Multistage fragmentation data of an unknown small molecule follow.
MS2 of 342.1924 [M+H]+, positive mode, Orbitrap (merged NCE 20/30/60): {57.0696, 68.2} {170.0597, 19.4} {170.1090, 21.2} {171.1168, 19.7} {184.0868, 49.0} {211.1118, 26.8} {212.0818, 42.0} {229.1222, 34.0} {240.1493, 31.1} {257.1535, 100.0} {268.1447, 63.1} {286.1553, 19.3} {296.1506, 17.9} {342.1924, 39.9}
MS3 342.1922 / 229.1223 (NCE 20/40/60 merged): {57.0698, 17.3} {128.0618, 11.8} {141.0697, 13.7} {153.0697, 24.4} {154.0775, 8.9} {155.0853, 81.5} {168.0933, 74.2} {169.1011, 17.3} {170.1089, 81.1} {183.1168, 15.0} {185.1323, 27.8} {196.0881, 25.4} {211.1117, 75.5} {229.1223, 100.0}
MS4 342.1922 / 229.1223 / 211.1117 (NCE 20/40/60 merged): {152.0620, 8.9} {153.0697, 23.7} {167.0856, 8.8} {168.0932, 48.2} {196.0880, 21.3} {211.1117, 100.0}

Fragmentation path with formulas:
C18H24N5O2+, minus C3H7N5 gives C15H17O2+, minus H2O gives C15H15O+
- Elemental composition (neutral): C18H23N5O2
- What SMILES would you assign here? CCOC(=O)C1=C(C)Nc2nnnn2C1c1ccc(C(C)(C)C)cc1
- What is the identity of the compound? ethyl 7-(4-tert-butylphenyl)-5-methyl-4,7-dihydrotetraazolo[1,5-a]pyrimidine-6-carboxylate
